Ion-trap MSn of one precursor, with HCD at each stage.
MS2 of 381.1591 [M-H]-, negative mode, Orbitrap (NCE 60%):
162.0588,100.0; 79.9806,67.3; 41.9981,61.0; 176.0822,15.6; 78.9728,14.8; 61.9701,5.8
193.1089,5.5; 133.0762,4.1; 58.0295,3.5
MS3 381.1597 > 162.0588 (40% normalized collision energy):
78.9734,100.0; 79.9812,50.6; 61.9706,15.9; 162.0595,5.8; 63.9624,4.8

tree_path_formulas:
C17H25N4O4S- -(C11H13N3O2)-> C6H12NO2S-
1. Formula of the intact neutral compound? C17H26N4O4S
2. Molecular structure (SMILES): CC(=O)NCC1CCn2ncc(C(=O)NS(=O)(=O)C3CCCCC3)c2C1
